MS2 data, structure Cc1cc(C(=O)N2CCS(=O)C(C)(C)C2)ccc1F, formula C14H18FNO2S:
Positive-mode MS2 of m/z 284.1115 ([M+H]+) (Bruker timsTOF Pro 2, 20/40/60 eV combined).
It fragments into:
Big peaks (over 30%): 109.046, 137.041. Mid-size peaks (5 to 30%): 77.006, 83.029, 102.038, 130.069, 208.114, 284.111. Small peaks (up to 5%): 158.072, 217.054.
